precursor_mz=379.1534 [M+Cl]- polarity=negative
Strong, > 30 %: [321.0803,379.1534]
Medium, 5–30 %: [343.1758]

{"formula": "C18H24N4O3", "groups": "urea, benzene ring, pyrazole", "smiles": "CCCCOc1ccc(NC(=O)Nc2cnn(C3CCOC3)c2)cc1", "instrument": "Orbitrap ID-X", "collision_energy": "NCE 15"}
